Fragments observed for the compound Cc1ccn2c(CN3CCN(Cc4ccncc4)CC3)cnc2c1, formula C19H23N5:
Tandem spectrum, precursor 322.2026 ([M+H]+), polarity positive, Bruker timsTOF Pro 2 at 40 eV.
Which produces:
strong: 133.077 [C8H9N2+],145.077 [C9H9N2+],147.092 [C9H11N2+]
medium: 70.065 [C4H8N+],92.050 [C6H6N+],93.057 [C6H7N+],98.084 [C5H10N2+],135.093 [C8H11N2+],150.103 [C8H12N3+],177.127 [C10H15N3+],190.135 [C11H16N3+]
weak: 106.065 [C7H8N+],107.061 [C6H7N2+],121.077 [C7H9N2+]
CCS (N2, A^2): 186.8
